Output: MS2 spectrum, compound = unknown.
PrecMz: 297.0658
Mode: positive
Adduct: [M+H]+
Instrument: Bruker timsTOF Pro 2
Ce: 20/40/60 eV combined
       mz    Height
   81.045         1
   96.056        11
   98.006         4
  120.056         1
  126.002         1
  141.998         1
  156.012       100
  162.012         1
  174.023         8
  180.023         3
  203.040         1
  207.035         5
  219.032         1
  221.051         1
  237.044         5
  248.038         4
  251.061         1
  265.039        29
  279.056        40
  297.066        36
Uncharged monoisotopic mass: 296.0579. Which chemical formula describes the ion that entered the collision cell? C11H13N4O4S+. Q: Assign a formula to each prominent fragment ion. 279.056 C11H11N4O3S+; 265.039 C10H9N4O3S+; 237.044 C9H9N4O2S+; 156.012 C6H6NO2S+; 96.056 C4H6N3+. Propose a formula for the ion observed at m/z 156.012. C6H6NO2S+. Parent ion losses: H2O (water) to 279.056; CH4O (methanol) to 265.039; C2H4O2 (acetic acid) to 237.044. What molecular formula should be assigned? C11H12N4O4S. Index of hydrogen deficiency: 8. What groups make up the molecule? carboxylic acid; amide; methoxy; pyrazole; thiazole. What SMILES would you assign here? COCc1nc(C(=O)Nc2ccn(CC(=O)O)n2)cs1.
